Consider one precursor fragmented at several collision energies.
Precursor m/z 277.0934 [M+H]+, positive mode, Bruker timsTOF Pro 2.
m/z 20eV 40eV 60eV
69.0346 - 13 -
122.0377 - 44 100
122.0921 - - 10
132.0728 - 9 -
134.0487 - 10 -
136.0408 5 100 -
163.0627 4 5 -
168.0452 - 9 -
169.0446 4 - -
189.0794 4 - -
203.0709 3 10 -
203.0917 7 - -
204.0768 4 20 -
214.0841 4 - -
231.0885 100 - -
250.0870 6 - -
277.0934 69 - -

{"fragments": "136.0408 C7H6NO2+; 134.0487 C7H6N2O+", "formula": "C12H12N4O4", "smiles": "C1(c2cc(C(=O)Nc3cnn(CC(=O)O)c3)no2)CC1"}
